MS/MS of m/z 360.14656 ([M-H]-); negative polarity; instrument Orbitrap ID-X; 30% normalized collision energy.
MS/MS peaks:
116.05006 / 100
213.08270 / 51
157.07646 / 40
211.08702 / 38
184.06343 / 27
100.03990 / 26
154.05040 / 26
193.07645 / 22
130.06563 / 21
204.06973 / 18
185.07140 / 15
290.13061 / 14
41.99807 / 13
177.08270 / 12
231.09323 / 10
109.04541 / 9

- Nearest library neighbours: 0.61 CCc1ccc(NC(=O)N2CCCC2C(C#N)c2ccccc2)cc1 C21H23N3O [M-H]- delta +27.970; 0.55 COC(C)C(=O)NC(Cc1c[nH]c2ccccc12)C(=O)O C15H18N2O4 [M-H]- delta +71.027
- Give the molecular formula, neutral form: C17H20FN5O3
- What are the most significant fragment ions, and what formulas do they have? 157.07646 C10H9N2-, 154.05040 C7H8NO3-, 100.03990 C4H6NO2-
- Enter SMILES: CC(=O)N1CC(O)CC1C(=O)Nc1nnn(Cc2ccccc2F)c1C
